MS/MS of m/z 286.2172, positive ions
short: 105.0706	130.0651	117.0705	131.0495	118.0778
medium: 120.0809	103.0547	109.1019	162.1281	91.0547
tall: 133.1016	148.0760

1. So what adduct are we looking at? [M+H-H2O]+
2. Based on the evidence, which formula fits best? C19H29NO2
3. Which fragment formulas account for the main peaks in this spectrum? 148.0760 C9H10NO+, 133.1016 C10H13+, 120.0809 C8H10N+
4. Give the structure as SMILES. CC(C)c1cccc(CC(=O)NCC2(O)CCCC2(C)C)c1
5. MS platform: Bruker timsTOF Pro 2
6. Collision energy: 40 eV
7. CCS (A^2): 178.8
